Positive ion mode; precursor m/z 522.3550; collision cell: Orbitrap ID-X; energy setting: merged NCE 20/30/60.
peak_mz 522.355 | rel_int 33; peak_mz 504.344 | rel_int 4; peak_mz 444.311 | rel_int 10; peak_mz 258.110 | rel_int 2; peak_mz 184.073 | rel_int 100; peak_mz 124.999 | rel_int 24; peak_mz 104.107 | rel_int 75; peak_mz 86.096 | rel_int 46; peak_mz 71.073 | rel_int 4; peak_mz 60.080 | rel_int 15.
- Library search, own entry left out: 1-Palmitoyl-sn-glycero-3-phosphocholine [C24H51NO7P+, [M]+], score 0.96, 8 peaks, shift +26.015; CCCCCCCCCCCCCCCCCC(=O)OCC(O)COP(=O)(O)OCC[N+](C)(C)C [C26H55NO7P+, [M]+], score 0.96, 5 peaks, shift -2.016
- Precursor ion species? [M]+
- Formula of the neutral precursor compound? C26H53NO7P+
- Give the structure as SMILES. CCCCCCCCC=CCCCCCCCC(=O)OCC(O)COP(=O)(O)OCC[N+](C)(C)C
- Can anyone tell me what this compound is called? 1-Oleoylglycerophosphocholine
